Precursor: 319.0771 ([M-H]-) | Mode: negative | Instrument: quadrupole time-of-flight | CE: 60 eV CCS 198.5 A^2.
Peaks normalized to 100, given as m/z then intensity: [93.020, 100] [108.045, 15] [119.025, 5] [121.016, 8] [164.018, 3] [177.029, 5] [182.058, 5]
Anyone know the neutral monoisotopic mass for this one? 320.0831. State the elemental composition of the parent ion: C15H15N2O4S-. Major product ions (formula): 121.016 C6H3NO2-; 119.025 C6H3N2O-; 108.045 C6H6NO-. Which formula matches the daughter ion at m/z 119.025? C6H3N2O-. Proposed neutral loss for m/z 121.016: C9H12NO2S. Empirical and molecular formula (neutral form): C15H16N2O4S. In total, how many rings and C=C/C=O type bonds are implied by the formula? 9. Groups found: carboxylic acid, amide, methoxy, pyridine, thiophene. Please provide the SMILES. CCC(NC(=O)c1cc(OC)cc(C(=O)O)n1)c1cccs1.
